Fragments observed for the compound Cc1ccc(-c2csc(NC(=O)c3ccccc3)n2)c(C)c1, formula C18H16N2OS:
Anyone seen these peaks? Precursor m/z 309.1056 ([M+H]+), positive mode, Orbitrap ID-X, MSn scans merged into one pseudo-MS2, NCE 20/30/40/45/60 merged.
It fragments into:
large: 51.023	95.049	105.033 [C7H5O+]	309.106 [C18H17N2OS+]
medium: 53.039	77.039 [C6H5+]
small: 130.078	291.095 [C18H15N2S+]
